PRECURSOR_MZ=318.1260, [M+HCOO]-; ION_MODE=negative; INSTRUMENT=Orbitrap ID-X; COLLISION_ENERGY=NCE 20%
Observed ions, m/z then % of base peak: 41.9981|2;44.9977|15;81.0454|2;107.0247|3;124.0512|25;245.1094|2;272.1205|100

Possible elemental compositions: C15H16FN3O (+0.2 ppm), C12H17F2N3O2 (-4.0 ppm), C18H15N3 (+4.4 ppm); 7 CHNOPSFCl formulas within 5 ppm
Molecular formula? C15H16FN3O
What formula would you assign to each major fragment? 272.1205 C15H15FN3O-; 124.0512 C5H6N3O-
What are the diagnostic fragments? 41.9981 = cyanate
What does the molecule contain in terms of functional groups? amide, benzene ring, pyrazole, aryl fluoride
Please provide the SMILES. CC1(c2ccc(F)cc2)CC1NC(=O)Cc1ccn[nH]1
